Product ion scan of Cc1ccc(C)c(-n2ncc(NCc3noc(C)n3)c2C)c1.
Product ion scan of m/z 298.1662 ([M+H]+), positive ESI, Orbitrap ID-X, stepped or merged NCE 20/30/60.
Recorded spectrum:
{56.049, 5}  {69.045, 11}(C3H5N2+)  {79.054, 8}  {93.044, 16}(C5H5N2+)  {103.054, 5}(C8H7+)  {105.070, 31}(C8H9+)  {131.073, 12}  {146.096, 23}  {157.076, 6}  {158.096, 5}
{185.107, 11}(C12H13N2+)  {197.107, 8}(C13H13N2+)  {201.126, 5}(C12H15N3+)  {214.134, 100}(C13H16N3+)  {271.155, 5}  {298.166, 53}(C16H20N5O+)
